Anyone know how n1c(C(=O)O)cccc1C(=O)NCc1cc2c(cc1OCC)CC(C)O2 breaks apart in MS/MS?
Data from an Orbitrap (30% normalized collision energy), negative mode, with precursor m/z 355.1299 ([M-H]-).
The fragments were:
41.9981 (6), 121.0403 (100), 161.0602 (49), 193.0613 (2), 282.1006 (44), 283.1084 (20), 311.1398 (32)
